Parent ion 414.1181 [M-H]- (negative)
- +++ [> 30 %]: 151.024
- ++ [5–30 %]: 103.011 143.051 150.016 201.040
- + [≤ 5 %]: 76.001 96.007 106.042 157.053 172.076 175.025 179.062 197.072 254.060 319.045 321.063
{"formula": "C20H16F3N5O2", "fragments": "201.040 C7H4F3N4-; 151.024 C3H2F3N4-", "rdbe": "14", "smiles": "CC1=C(C(=O)Nc2ccccc2)C(c2cccc(O)c2)n2nc(C(F)(F)F)nc2N1", "instrument": "Bruker timsTOF Pro 2", "collision_energy": "60 eV", "ccs": "195.1"}
